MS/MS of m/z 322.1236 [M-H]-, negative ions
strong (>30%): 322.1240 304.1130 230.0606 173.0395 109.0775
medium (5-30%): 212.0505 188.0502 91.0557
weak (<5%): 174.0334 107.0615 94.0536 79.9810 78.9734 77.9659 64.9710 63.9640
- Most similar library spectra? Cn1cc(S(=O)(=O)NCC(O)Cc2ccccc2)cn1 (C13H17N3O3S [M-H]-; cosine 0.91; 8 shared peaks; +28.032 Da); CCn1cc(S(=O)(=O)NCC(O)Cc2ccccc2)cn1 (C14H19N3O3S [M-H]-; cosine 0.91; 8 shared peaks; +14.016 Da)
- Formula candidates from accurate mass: C15H21N3O3S (+1.6 ppm), C20H18FNO2 (-4.0 ppm), C14H24Cl2FN3 (-7.0 ppm), C7H20ClF2N7O3 (+7.6 ppm), C12H25N3O3S2 (-8.8 ppm); 42 CHNOPSFCl formulas within 10 ppm
- Give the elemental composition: C15H21N3O3S
- Main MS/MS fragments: 304.1130 C15H18N3O2S-; 230.0606 C8H12N3O3S-; 109.0775 C6H9N2-
- Characteristic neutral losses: H2O (water) to 304.1130; C7H8 (toluene) to 230.0606
- SMILES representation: Cc1nn(C)c(C)c1S(=O)(=O)NCC(O)Cc1ccccc1
- Instrument: Bruker timsTOF Pro 2
- Energy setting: stepped 20/40/60 eV
- Collision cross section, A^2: 177.0
